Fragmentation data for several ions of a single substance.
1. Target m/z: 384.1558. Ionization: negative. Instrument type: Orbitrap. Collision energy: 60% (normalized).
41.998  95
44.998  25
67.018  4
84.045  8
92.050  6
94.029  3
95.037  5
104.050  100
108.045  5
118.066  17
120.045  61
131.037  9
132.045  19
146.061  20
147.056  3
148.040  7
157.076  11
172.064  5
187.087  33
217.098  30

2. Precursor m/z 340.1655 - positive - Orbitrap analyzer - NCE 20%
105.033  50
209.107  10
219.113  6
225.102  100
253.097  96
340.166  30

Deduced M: 339.1576 from 384.1558 as [M+HCOO]-, 339.1582 from 340.1655 as [M+H]+.
FORMULA: C19H21N3O3
FRAGMENTS: from the [M+H]+ precursor, 253.097 C15H13N2O2+; 225.102 C14H13N2O+; 219.113 C12H15N2O2+; 209.107 C14H13N2+; 105.033 C7H5O+
SMILES: O=C(NC(Cc1cccnc1)C(=O)NC1CCOC1)c1ccccc1
